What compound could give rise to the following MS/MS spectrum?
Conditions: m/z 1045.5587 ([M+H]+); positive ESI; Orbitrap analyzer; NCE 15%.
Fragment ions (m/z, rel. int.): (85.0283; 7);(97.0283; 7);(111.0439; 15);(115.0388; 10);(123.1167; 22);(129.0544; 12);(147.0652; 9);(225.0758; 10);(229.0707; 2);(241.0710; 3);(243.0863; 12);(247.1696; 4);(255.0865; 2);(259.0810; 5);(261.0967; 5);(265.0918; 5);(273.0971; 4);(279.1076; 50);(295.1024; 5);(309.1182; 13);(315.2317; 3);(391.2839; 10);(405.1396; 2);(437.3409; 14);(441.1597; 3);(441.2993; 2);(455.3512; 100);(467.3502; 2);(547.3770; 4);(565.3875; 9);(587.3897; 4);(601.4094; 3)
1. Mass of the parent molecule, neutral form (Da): 1044.5505
2. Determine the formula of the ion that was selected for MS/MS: C52H85O21+
3. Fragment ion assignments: 455.3512 C30H47O3+, 437.3409 C30H45O2+, 309.1182 C12H21O9+, 279.1076 C11H19O8+, 111.0439 C6H7O2+
4. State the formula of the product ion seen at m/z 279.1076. C11H19O8+
5. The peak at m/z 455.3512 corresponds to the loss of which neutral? C22H38O18
6. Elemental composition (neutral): C52H84O21
7. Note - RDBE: 11
8. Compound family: Lipids and lipid-like molecules > Prenol lipids
9. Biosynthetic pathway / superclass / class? Terpenoids; Triterpenoids; Dammarane and Protostane triterpenoids
10. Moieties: alcohol, glycoside, steroid-type tetracycle
11. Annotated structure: CC(C)=CC1CC(C)(O)C2C3CCC4C5(C)CCC(OC6OCC(O)C(OC7OC(CO)C(O)C(O)C7OC7OCC(O)C(O)C7O)C6OC6OC(C)C(O)C(O)C6O)C(C)(C)C5CCC4(C)C34COC2(C4)O1
12. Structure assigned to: Jujuboside B
